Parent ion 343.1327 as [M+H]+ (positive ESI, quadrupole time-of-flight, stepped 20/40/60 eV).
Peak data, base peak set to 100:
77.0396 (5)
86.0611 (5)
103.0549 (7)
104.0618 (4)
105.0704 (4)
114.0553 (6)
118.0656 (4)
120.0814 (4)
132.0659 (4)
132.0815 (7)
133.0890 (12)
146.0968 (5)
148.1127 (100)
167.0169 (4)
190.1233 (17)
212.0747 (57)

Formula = C15H22N2O5S
Smiles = CC(NC(=O)C(C)(C)C(=O)O)c1ccc(S(=O)(=O)N(C)C)cc1
